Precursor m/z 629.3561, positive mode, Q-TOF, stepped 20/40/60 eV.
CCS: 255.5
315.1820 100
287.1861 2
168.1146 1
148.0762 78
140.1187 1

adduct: [2M+H]+
neutral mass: 314.1743
formula: C17H22N4O2
smiles: CC(C)Cn1cc(NC(=O)C2NCCOc3ccccc32)cn1
name: N-[1-(2-methylpropyl)-1H-pyrazol-4-yl]-2,3,4,5-tetrahydro-1,4-benzoxazepine-5-carboxamide
